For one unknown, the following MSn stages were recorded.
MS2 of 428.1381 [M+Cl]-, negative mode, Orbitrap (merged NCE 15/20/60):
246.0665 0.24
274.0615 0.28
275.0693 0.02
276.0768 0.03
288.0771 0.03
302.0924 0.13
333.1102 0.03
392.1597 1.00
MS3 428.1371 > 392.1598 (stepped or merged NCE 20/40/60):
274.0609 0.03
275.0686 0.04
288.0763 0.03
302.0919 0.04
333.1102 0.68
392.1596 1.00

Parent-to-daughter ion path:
C22H23ClN3O4- -(ClH)-> C22H22N3O4-
Empirical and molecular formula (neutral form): C22H23N3O4
Compound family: Diazanaphthalenes / Benzodiazines
Inferred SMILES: O(CCOC)c1cc2c(Nc3cccc(C#C)c3)ncnc2cc1OCCOC
Substance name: Erlotinib
